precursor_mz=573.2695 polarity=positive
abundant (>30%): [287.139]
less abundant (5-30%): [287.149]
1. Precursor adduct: [2M+H]+
2. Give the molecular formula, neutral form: C16H18N2O3
3. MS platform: Bruker timsTOF Pro 2
4. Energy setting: 20 eV
